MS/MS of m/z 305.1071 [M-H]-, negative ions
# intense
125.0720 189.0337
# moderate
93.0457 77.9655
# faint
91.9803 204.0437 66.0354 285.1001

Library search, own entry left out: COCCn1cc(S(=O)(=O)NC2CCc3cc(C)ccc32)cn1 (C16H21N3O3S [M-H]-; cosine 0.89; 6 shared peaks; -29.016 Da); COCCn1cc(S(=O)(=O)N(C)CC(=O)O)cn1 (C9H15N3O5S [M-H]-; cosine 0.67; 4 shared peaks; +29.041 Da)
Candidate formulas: C13H22O6S (+2.2 ppm), C14H15FN4O3 (+5.1 ppm), C11H19FN4O3S (-5.9 ppm), C9H16ClFN8O (+7.9 ppm); 44 CHNOPSFCl formulas within 10 ppm
Give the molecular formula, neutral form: C11H19FN4O3S
Annotate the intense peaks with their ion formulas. 189.0337 C6H9N2O3S-, 125.0720 C6H9N2O-, 93.0457 C5H5N2-
Inferred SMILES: O=S(=O)(NCC1CC(F)CN1)c1cnn(CCOC)c1
Give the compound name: N-{[(2S,4S)-4-fluoropyrrolidin-2-yl]methyl}-1-(2-methoxyethyl)-1H-pyrazole-4-sulfonamide
MS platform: Bruker timsTOF Pro 2
CE: 40 eV
CCS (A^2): 174.2
